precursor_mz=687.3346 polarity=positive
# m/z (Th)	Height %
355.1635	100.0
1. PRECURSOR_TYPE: [2M+Na]+
2. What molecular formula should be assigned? C18H24N2O4
3. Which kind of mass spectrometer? Bruker timsTOF Pro 2
4. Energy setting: 40 eV
5. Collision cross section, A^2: 244.0
